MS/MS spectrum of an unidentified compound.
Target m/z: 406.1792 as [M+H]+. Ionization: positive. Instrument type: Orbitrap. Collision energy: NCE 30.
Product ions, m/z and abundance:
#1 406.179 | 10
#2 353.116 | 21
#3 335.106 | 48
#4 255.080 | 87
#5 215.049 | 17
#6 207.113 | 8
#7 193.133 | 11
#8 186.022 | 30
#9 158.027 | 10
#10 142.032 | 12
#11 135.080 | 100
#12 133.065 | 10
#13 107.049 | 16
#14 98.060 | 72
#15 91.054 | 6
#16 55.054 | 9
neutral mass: 405.1722
precursor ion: C20H28N3O4S+
fragments: 335.106 C16H19N2O4S+; 255.080 C11H15N2O3S+; 215.049 C8H11N2O3S+; 186.022 C7H8NO3S+; 142.032 C6H8NOS+; 135.080 C9H11O+; 107.049 C7H7O+; 98.060 C5H8NO+
formula: C20H27N3O4S
rdbe: 9
groups: amide; sulfonamide; benzene ring; pyrrolidine
name: N-[(4-ETHOXYPHENYL)METHYL]-1,2-DIMETHYL-5-(PYRROLIDINE-1-CARBONYL)-1H-PYRROLE-3-SULFONAMIDE
smiles: CCOc1ccc(CNS(=O)(=O)c2cc(C(=O)N3CCCC3)n(C)c2C)cc1
